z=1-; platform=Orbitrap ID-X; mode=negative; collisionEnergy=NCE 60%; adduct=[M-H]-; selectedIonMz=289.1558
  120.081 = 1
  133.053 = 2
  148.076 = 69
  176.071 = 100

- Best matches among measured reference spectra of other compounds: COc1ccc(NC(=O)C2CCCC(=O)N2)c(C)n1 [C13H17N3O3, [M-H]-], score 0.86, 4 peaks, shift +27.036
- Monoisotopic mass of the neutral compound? 290.1630
- Formulas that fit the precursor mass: C16H22N2O3 (+0.1 ppm), C11H23ClN6O (+3.1 ppm), C10H23N6O2P (+3.7 ppm); 7 CHNOPSFCl formulas within 5 ppm
- Write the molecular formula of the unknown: C16H22N2O3
- Which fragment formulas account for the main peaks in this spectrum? 176.071 C10H10NO2-, 148.076 C9H10NO-
- What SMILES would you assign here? COc1cc(C)c(NC(=O)C2CCCC(=O)N2)c(C)c1C
